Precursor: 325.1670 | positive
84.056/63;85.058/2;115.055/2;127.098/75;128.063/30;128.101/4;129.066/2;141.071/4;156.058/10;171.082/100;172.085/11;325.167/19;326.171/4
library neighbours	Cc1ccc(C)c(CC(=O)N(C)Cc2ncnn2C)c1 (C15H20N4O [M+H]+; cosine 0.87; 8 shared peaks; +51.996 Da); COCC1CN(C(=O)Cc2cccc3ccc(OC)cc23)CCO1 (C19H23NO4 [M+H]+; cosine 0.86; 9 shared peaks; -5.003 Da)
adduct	[M+H]+
formula	C18H20N4O2
groups	amide, methoxy, benzene ring
smiles	c1c(OC)ccc2cccc(CC(=O)N(C)Cc3ncnn3C)c12
instrument	Bruker timsTOF Pro 2
collision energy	stepped 20/40/60 eV
ccs	169.2
